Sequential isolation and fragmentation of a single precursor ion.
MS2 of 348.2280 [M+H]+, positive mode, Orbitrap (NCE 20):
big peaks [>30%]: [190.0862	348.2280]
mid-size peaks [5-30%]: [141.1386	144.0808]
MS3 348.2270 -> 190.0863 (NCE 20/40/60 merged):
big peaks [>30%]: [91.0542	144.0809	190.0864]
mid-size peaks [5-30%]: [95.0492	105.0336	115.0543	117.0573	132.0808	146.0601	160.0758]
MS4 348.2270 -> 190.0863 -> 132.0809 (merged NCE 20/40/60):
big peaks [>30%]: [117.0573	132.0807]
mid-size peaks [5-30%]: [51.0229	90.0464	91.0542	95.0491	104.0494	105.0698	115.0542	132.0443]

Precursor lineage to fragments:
C19H30N3O3+ -(C8H18N2O)-> C11H12NO2+ -(C2H2O2)-> C9H10N+
formula	C19H29N3O3
smiles	CC(C)(O)CN1CCN(C(=O)c2ccccc2N2CCOCC2)CC1
